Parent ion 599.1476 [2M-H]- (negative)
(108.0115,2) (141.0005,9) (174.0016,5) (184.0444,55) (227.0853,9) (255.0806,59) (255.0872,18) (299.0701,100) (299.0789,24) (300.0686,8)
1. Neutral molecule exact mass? 300.0780
2. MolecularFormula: C12H16N2O5S
3. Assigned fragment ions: 299.0701 C12H15N2O5S-; 255.0806 C11H15N2O3S-; 184.0444 C8H10NO2S-
4. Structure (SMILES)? CC(NC(=O)c1ccc(S(=O)(=O)N(C)C)cc1)C(=O)O
5. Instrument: Bruker timsTOF Pro 2
6. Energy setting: 40 eV
7. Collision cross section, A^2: 227.9
